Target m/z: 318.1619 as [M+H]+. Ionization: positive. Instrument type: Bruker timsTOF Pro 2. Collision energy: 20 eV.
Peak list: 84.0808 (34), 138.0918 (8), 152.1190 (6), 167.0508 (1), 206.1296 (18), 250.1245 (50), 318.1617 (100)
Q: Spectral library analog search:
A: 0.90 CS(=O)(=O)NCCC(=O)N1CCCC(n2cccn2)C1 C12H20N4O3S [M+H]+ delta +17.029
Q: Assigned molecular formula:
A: C17H20FN3O2
Q: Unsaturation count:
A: 9
Q: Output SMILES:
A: c1cnn(C2CCCN(C(=O)CCOc3ccccc3F)C2)c1
